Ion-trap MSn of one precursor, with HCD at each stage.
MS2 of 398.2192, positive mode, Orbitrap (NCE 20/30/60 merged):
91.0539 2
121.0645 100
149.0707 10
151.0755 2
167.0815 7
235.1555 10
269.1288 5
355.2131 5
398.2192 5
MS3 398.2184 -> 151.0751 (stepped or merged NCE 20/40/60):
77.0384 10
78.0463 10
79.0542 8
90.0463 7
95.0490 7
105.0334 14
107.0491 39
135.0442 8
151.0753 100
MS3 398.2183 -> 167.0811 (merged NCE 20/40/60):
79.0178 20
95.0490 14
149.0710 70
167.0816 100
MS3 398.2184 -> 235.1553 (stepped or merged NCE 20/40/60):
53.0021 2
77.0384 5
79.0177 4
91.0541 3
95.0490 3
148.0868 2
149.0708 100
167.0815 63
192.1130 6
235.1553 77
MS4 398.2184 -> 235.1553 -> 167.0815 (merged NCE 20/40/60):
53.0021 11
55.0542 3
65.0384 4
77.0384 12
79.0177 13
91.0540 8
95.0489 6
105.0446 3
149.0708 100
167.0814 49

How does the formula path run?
C21H28N5O3+ -(C9H9NO2)-> C12H19N4O+
adduct: [M+H]+
formula: C21H27N5O3
smiles: COc1ccc(CNC(=O)N2CCN(C(=O)c3cc4n(n3)CCCC4)CC2)cc1
